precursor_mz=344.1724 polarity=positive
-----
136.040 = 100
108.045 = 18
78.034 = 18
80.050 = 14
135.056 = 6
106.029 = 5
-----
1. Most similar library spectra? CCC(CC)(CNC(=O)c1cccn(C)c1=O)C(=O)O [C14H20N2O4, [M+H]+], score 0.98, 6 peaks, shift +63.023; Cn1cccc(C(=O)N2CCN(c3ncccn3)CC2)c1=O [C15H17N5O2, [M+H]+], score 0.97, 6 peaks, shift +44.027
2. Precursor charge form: [M+H]+
3. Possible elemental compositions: C10H27ClN7O2P (-0.3 ppm), C17H21N5O3 (+2.0 ppm), C14H22F5N3O (-9.3 ppm); 42 CHNOPSFCl formulas within 10 ppm
4. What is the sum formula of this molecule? C17H21N5O3
5. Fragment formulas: 136.040 C7H6NO2+; 135.056 C7H7N2O+; 108.045 C6H6NO+; 80.050 C5H6N+; 78.034 C5H4N+
6. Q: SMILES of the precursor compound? N1(C(=O)c2cccn(C)c2=O)CCN(c2nc(C)cc(OC)n2)CC1
7. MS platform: Bruker timsTOF Pro 2
8. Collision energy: 60 eV
9. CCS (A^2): 174.1
